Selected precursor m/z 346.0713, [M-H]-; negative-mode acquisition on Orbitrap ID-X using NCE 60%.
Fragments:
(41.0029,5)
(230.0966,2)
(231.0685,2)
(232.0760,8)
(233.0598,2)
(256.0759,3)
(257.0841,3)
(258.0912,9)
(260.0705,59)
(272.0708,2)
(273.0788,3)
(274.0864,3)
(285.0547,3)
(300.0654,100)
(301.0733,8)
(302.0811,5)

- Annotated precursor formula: C20H12NO5-
- Product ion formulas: 302.0811 C19H12NO3-; 301.0733 C19H11NO3-; 300.0654 C19H10NO3-; 285.0547 C19H9O3-; 258.0912 C18H12NO-; 41.0029 C2HO-
- The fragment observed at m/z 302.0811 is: C19H12NO3-
- NEUTRAL_LOSSES: CO2 (carbon dioxide) to 302.0811; CH2O2 (formic acid (or H2O + CO)) to 300.0654
- Which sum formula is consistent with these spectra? C20H13NO5
- Structural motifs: lactone; phenol; aniline nitrogen; benzene ring
- Compound: 6-Aminofluorescein
- Assigned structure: Nc1ccc2c(c1)C1(OC2=O)c2ccc(O)cc2Oc2cc(O)ccc21
